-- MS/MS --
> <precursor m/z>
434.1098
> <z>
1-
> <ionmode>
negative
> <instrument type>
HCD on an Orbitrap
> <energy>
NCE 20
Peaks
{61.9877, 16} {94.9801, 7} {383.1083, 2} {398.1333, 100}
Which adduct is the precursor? [M+Cl]-
Determine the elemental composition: C18H20F3N3O4
Resolved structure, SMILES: C(F)(F)(F)c1nn(CC(=O)Nc2cc(OC)c(OC)c(OC)c2)c2c1CCC2
